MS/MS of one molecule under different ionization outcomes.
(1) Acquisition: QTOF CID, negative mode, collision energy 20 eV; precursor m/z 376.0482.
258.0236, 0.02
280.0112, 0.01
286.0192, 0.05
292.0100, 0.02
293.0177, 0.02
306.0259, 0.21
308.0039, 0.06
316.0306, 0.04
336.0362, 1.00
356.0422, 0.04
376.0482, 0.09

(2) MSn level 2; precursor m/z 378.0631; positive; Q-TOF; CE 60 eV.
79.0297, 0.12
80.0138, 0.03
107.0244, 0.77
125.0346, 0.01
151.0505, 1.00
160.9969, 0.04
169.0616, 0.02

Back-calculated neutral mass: 377.0555 from 376.0482 as [M-H]-, 377.0558 from 378.0631 as [M+H]+.
Which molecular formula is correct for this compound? C15H12ClF4N3O2. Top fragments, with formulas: from the [M-H]- precursor, 356.0422 C15H10ClF3N3O2-; 336.0362 C15H9ClF2N3O2-; 316.0306 C15H8ClFN3O2-; 308.0039 C13H5ClF2N3O2-. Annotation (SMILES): O=C(NC(c1ccc(F)c(Cl)c1)C(F)(F)F)c1cn2c(n1)COCC2.
